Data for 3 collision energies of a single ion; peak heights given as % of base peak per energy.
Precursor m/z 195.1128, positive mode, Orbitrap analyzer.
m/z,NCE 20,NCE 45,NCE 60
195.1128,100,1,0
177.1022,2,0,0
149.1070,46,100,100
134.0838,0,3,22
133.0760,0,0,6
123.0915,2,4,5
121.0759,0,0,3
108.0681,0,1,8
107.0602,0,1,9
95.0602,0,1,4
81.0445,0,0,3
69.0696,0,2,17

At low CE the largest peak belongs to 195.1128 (C10H15N2O2+); by high CE, 149.1070 (C9H13N2+) is largest.
adduct: [M+H]+
formula: C10H14N2O2
smiles: c1nc2n(c1CC(=O)O)CCCC2C
